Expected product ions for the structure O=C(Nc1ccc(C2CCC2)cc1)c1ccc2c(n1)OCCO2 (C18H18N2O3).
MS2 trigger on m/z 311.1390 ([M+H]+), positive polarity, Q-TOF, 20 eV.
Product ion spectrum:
intense [>30%]	164.035	311.140
moderate [5-30%]	293.129	136.040
